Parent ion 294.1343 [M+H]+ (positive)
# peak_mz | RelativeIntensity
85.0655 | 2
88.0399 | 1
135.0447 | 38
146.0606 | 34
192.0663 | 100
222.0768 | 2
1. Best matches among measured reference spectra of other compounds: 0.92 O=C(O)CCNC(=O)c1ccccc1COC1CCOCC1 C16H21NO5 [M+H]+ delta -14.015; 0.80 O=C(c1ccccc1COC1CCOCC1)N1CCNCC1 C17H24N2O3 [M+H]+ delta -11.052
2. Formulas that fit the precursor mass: C16H15N5O (-2.2 ppm), C15H19NO5 (+2.4 ppm), C13H16FN5O2 (-6.1 ppm), C10H19F4NO4 (+6.8 ppm); 23 CHNOPSFCl formulas within 10 ppm
3. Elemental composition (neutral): C15H19NO5
4. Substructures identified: carboxylic acid, amide, benzene ring
5. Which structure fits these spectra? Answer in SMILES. O=C(O)CNC(=O)c1ccccc1COC1CCOCC1
6. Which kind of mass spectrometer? Bruker timsTOF Pro 2
7. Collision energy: 20 eV
8. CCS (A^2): 170.6
